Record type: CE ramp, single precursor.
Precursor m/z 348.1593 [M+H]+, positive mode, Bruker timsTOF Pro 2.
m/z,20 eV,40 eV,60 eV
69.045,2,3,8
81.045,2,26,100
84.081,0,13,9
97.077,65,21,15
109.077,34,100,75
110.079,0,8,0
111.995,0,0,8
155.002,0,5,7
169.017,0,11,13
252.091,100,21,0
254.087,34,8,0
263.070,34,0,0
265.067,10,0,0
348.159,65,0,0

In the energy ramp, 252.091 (C12H15ClN3O+) starts as the base peak and 81.045 (C4H5N2+) ends as it.
Question: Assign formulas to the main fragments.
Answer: 263.070 C12H12ClN4O+, 252.091 C12H15ClN3O+, 169.017 C7H6ClN2O+, 109.077 C6H9N2+, 97.077 C5H9N2+, 84.081 C5H10N+, 81.045 C4H5N2+
Question: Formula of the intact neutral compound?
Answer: C17H22ClN5O
Question: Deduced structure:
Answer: CCn1cc(CNc2ncc(C(=O)N3CCCCC3)cc2Cl)cn1
